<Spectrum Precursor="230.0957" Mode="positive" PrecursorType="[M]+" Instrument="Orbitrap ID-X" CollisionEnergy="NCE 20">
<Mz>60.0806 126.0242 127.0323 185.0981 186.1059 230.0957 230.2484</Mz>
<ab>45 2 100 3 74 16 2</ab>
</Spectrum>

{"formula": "C9H16N3O2S+", "name": "trimethyl-[(2S)-1-oxidanyl-1-oxidanylidene-3-(2-sulfanylidene-1,3-dihydroimidazol-4-yl)propan-2-yl]azanium", "smiles": "C[N+](C)(C)C(Cc1c[nH]c(=S)[nH]1)C(=O)O", "reported_from": "Caenorhabditis elegans"}
